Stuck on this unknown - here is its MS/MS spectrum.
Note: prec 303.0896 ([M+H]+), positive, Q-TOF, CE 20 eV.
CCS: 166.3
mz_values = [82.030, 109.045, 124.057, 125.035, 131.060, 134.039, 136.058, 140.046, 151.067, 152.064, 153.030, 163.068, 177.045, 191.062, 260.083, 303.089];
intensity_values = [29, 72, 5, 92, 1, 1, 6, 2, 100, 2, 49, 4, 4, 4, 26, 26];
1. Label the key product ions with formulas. 191.062 C10H8FN2O+, 163.068 C9H8FN2+, 151.067 C8H8FN2+, 125.035 C5H5N2O2+, 109.045 C7H6F+
2. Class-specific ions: 109.045 = fluorobenzyl
3. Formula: C14H11FN4O3
4. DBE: 11
5. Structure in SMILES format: c1(=O)ccn(Cc2nc(Cc3cccc(F)c3)no2)c(=O)[nH]1
6. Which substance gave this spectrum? 1-({3-[(3-fluorophenyl)methyl]-1,2,4-oxadiazol-5-yl}methyl)-1,2,3,4-tetrahydropyrimidine-2,4-dione
